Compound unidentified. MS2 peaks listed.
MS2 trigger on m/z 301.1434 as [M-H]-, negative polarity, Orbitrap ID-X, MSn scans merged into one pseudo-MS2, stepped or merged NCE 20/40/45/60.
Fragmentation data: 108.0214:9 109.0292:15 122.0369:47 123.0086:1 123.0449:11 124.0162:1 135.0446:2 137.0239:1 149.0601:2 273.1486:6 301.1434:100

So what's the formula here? C18H22O4. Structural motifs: phenol, benzene ring. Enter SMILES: c1(CC(C)C(C)Cc2ccc(O)c(O)c2)ccc(O)c(O)c1. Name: Masoprocol.
